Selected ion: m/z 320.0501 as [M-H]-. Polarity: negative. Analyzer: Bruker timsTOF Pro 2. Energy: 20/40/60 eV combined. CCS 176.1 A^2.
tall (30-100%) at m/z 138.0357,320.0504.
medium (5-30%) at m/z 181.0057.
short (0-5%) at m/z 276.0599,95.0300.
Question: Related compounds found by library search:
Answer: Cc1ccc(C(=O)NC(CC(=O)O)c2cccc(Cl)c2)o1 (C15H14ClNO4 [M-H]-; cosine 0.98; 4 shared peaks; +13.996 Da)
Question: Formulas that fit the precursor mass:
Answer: C10H11N9S2 (-1.6 ppm), C16H13ClFNO3 (+1.8 ppm), C7H18ClFN5O2PS (-5.5 ppm), C11H13ClF5NO2 (+5.9 ppm), C8H19NO8S2 (+6.8 ppm); 77 CHNOPSFCl formulas within 10 ppm
Question: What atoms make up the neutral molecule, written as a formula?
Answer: C16H13ClFNO3
Question: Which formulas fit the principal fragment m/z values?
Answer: 276.0599 C15H12ClFNO-, 181.0057 C9H6ClO2-, 138.0357 C7H5FNO-
Question: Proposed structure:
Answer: c1cc(C(=O)NC(CC(=O)O)c2cccc(Cl)c2)ccc1F
Question: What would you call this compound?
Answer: 3-(3-chlorophenyl)-3-[(4-fluorophenyl)formamido]propanoic acid
